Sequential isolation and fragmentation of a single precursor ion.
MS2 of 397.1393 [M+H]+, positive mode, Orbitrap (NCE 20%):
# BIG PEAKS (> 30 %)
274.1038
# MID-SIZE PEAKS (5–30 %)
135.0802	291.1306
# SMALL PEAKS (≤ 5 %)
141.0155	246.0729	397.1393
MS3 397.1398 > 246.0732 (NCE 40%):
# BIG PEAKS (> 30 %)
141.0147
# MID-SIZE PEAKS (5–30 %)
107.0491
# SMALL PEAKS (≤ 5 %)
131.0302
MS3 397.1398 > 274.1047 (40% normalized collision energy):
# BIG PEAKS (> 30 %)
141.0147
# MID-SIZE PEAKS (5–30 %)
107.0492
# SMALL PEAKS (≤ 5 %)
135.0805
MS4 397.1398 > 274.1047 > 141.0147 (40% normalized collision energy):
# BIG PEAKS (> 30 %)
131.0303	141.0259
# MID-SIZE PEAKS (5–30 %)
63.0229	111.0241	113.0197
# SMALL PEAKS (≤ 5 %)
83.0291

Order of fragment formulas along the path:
C19H23F2N2O3S+ -(C5H13NO2S)-> C14H10F2NO+
C19H23F2N2O3S+ -(C3H9NO2S)-> C16H14F2NO+ -(C9H11N)-> C7H3F2O+
formula: C19H22F2N2O3S
class: Benzene and substituted derivatives / Anilides
smiles: CC(CNS(=O)(=O)C(C)C)c1ccc(NC(=O)c2cc(F)cc(F)c2)cc1
